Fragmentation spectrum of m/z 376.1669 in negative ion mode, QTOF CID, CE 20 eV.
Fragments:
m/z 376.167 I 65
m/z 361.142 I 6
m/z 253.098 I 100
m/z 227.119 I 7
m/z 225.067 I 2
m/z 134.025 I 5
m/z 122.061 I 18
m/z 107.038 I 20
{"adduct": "[M-H]-", "neutral_mass": "377.1739", "precursor_ion": "C22H22N3O3-", "fragments": "361.142 C21H19N3O3-, 253.098 C15H13N2O2-, 227.119 C14H15N2O-, 134.025 C7H4NO2-, 122.061 C7H8NO-, 107.038 C6H5NO-", "neutral_losses": "CH3 (a methyl radical) to 361.142", "formula": "C22H23N3O3", "rdbe": "13", "groups": "amide, methoxy, benzene ring, indole, pyrrolidine", "smiles": "c1cc(NC(=O)C2CCCN2C(=O)c2cn(C)c3ccccc23)ccc1OC"}
